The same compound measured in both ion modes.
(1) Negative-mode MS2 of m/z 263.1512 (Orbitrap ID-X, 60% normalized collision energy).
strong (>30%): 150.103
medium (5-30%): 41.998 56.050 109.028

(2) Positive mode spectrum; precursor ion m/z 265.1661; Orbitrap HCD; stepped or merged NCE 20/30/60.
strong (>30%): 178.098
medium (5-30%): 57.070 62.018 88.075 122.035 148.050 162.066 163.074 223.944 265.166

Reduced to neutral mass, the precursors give 264.1585 from 263.1512 as [M-H]-; 264.1588 from 265.1661 as [M+H]+.
Q: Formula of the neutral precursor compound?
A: C13H20N4O2
Q: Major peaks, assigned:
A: from the [M-H]- precursor, 150.103 C8H12N3-, 56.050 C3H6N-, 41.998 CNO-
Q: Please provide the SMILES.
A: CC(C)(C)c1ncc(NC(=O)N2CCOCC2)cn1
